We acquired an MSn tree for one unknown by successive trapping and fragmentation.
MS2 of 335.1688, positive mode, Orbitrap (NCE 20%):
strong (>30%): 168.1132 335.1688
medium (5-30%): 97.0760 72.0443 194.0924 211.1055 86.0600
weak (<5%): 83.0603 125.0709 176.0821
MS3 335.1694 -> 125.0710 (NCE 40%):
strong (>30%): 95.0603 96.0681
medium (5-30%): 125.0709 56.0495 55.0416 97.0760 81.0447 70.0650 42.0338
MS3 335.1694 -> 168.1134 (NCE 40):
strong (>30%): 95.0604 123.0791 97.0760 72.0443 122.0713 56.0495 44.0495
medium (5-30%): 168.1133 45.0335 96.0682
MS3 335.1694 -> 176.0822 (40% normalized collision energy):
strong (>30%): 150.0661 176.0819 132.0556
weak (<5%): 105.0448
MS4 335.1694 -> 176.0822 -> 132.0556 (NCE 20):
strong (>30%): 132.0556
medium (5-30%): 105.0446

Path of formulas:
C14H22F3N4O2+ -(C8H13F3N2O)-> C6H9N2O+
C14H22F3N4O2+ -(C6H8F3NO)-> C8H14N3O+
C14H22F3N4O2+ -(C5H12F3NO)-> C9H10N3O+ -(C2H4O)-> C7H6N3+
Adduct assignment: [M+H]+. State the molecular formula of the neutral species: C14H21F3N4O2. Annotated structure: CC(C)C(NC(=O)N1CCOC(c2ccnn2C)C1)C(F)(F)F.
